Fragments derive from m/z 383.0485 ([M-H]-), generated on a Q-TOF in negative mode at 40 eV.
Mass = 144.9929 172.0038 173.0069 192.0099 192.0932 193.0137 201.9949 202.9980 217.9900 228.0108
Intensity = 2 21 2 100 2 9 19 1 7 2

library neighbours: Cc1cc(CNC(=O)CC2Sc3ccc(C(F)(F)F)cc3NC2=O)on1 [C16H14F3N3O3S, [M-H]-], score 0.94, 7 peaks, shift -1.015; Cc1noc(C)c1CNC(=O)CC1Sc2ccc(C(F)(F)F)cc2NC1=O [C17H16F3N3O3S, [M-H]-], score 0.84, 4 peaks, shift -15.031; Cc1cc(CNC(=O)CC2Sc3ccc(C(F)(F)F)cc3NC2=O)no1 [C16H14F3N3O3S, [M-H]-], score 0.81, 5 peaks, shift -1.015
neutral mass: 384.0556
formula: C17H12F4N2O2S
name: N-(4-fluorophenyl)-2-[3-oxo-6-(trifluoromethyl)-3,4-dihydro-2H-1,4-benzothiazin-2-yl]acetamide
smiles: O=C(CC1Sc2ccc(C(F)(F)F)cc2NC1=O)Nc1ccc(F)cc1
